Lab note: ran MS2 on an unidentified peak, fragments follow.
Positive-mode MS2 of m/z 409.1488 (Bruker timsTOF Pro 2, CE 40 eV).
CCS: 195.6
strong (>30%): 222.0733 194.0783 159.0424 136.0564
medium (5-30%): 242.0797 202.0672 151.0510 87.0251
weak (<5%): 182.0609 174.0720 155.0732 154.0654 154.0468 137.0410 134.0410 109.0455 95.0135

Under [M+H]+, neutral M equals 409.1488 - 1.0073 = 408.1415 Da.
We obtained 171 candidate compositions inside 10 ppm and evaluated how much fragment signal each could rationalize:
C14H17FN10O4 -0.7 ppm, 100%
C16H20F4N4O4 -1.3 ppm, 100%
C19H19F3N4O3 +1.5 ppm, 100%
C19H19F3N4O3 and C14H17FN10O4 explain the fragments about equally well. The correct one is C19H19F3N4O3 (+1.5 ppm, RDBE 11).
My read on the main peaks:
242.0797 C12H11F3NO+, loss of C7H9N3O2
159.0424 C8H6F3+, loss of C11H14N4O3
Substructure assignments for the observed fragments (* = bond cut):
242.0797 *C1CC(=O)N(Cc2ccccc2C(F)(F)F)C1
159.0424 *Cc1ccccc1C(F)(F)F
Solution: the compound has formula C19H19F3N4O3 and SMILES CCn1nc(C(=O)NC2CC(=O)N(Cc3ccccc3C(F)(F)F)C2)ccc1=O.
Be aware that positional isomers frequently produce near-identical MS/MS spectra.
